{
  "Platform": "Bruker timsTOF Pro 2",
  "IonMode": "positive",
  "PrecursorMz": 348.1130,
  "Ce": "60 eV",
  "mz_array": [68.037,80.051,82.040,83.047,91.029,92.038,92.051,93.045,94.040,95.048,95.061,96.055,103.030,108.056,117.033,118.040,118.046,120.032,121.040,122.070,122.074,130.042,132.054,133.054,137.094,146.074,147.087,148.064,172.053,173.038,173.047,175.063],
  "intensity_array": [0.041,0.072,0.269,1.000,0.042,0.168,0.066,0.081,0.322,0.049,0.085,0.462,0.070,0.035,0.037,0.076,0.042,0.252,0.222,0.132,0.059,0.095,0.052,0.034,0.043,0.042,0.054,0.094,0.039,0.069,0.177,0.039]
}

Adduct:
[M+H]+
Which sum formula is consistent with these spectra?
C15H17N5O3S
Give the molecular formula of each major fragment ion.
96.055 C4H6N3+, 94.040 C4H4N3+, 82.040 C3H4N3+
Which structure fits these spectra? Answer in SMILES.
CCc1noc2ncc(S(=O)(=O)Nc3ccnn3CC3CC3)cc12
